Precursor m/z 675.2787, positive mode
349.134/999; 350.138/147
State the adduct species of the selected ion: [2M+Na]+. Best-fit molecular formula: C16H20F2N2O3. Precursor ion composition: C32H40F4N4NaO6+. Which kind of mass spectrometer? Bruker timsTOF Pro 2. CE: 40 eV. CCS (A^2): 242.1.
